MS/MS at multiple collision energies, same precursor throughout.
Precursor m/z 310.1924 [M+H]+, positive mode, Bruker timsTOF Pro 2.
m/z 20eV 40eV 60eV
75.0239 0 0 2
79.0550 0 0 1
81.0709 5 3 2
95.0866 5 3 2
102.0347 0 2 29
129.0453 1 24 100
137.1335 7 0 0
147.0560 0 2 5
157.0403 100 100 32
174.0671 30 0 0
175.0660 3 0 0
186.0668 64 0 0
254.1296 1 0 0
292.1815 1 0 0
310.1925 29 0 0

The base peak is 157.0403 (C9H5N2O+) when the collision energy is low and 129.0453 (C8H5N2+) when it is high.
1. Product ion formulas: 186.0668 C10H8N3O+, 174.0671 C9H8N3O+, 157.0403 C9H5N2O+, 129.0453 C8H5N2+
2. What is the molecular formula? C19H23N3O
3. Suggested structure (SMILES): CC(C)C1N(C(=O)c2cccc3nccnc23)CC12CCCC2
